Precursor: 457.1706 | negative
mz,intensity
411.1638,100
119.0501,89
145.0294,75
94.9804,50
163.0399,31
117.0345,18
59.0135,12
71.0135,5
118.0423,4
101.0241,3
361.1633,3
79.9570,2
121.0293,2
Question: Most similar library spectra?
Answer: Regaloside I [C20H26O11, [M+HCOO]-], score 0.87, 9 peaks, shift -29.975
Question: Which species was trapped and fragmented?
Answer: [M+HCOO]-
Question: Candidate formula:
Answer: C20H28O9
Question: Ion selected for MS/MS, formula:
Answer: C21H29O11-
Question: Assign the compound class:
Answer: Lipids and lipid-like molecules > Fatty Acyls > Fatty acyl glycosides
Question: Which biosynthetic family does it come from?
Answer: Shikimates and Phenylpropanoids; Phenylpropanoids (C6-C3)
Question: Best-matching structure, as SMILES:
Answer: CC(CC(C)OC1OC(CO)C(O)C(O)C1O)OC(=O)C=Cc1ccc(O)cc1
Question: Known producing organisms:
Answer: Vaccinium myrtillus
Question: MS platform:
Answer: Orbitrap ID-X
Question: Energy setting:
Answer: stepped or merged NCE 15/20/60
